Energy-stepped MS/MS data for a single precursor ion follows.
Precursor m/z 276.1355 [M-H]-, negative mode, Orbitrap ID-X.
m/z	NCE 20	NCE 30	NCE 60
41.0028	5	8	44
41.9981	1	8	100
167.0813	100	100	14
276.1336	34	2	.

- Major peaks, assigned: 41.9981 CNO-, 41.0028 C2HO-
- Elemental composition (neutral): C14H19N3O3
- Structural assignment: C1CCCC(NC(=O)c2cc(C3CC3)no2)(C(N)=O)C1
